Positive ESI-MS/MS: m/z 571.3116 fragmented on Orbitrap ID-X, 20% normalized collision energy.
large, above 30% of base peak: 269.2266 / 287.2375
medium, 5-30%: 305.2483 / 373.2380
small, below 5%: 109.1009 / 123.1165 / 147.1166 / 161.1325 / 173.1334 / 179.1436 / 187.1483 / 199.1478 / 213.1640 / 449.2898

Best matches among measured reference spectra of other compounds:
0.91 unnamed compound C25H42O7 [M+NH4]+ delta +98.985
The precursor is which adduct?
[M+H]+
Composition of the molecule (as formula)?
C29H46O11
Assign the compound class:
Terpene glycosides
Please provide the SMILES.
OCC1OC(OC2CC3C(C)(C)C(O)CCC3(C)C(CCC(C)=CCOC(=O)CC(=O)O)C2=C)C(O)C(O)C1O
